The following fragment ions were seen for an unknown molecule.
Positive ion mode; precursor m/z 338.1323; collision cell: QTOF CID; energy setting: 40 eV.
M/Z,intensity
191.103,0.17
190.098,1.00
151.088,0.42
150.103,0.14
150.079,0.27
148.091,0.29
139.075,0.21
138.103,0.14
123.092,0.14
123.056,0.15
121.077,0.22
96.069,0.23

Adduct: [M+H]+
Formula: C16H17F2N3O3
Smiles: Cn1ccnc1C1OCCC1NC(=O)COc1ccc(F)cc1F
